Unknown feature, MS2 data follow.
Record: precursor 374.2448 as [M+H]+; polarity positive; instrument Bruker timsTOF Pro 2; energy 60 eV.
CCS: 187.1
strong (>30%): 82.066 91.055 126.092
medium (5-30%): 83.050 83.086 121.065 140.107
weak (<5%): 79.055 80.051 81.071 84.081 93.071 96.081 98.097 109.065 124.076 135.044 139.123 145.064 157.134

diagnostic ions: 84.081 = tetrahydropyridinium (piperidine type)
formula: C21H31N3O3
groups: amide, methoxy, urea, benzene ring, piperidine
smiles: CNC(=O)CC1CCN(C(=O)NCC2(c3ccccc3OC)CCC2)CC1
